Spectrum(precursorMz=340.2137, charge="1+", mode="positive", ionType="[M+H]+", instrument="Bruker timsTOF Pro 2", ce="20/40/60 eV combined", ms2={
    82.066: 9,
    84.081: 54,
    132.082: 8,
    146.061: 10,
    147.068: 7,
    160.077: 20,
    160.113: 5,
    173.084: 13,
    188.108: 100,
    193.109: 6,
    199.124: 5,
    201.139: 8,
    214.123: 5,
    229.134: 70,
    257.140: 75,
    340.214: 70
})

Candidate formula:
C19H25N5O
Structure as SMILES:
Cc1ccc2c(c1)N(C(=O)c1nnn(C3CCNCC3)c1C)CCC2
